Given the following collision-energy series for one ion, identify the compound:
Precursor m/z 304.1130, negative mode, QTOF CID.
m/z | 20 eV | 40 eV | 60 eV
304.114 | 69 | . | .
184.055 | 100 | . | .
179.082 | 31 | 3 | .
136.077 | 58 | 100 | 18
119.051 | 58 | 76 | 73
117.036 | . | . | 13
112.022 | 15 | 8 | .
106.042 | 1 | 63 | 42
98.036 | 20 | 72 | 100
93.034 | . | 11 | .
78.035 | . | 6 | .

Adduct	[M-H]-
Formula	C15H19N3O2S
Smiles	CCc1cnc(CNC(=O)NCCc2ccc(O)cc2)s1
Name	3-[(5-ethyl-1,3-thiazol-2-yl)methyl]-1-[2-(4-hydroxyphenyl)ethyl]urea
